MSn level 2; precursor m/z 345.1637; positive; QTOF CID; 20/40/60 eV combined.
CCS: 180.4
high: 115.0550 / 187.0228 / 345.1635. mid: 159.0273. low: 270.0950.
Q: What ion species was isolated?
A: [M+H]+
Q: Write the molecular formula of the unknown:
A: C19H24N2O2S
Q: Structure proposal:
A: CN(CCO)C1CCN(C(=O)c2cscc2-c2ccccc2)CC1
